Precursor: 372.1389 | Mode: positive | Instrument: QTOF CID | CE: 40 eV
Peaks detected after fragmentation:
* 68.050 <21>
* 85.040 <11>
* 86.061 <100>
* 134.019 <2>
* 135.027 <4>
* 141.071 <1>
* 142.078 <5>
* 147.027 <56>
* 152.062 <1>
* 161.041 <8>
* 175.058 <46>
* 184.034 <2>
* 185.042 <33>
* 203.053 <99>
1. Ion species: [M+H]+
2. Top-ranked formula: C19H21N3O3S
3. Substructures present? amide, alcohol, benzene ring, pyrrolidine, thiophene
4. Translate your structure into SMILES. Cc1nnc(C2CC(O)CN2C(=O)CCCc2csc3ccccc23)o1
5. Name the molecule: 4-(1-benzothiophen-3-yl)-1-[(2R,4R)-4-hydroxy-2-(5-methyl-1,3,4-oxadiazol-2-yl)pyrrolidin-1-yl]butan-1-one
